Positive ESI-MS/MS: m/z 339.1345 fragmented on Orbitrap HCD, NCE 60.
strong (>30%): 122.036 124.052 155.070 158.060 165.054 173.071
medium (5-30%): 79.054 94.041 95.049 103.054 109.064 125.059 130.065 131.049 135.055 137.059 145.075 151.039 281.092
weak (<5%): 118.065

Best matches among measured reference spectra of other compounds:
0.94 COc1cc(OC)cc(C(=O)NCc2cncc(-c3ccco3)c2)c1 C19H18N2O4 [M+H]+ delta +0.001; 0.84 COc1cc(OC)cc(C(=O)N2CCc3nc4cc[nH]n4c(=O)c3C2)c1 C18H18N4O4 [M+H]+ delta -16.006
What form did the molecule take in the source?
[M+H]+
Empirical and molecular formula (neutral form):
C19H18N2O4
Structure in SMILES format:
COc1cc(OC)cc(C(=O)NCc2ccc(-c3ccoc3)nc2)c1
